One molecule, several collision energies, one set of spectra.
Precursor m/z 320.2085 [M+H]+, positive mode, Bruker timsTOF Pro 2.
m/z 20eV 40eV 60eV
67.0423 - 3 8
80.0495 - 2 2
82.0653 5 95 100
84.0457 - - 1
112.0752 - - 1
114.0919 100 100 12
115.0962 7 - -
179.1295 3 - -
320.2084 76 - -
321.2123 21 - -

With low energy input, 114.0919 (C6H12NO+) is the prominent product ion; with high energy input, 82.0653 (C5H8N+) is.
{"formula": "C16H25N5O2", "smiles": "c1ccnnc1NC1CCN(C(=O)C2CC(OC)CN2C)CC1", "name": "N-{1-[(2S,4S)-4-methoxy-1-methylpyrrolidine-2-carbonyl]piperidin-4-yl}pyridazin-3-amine"}
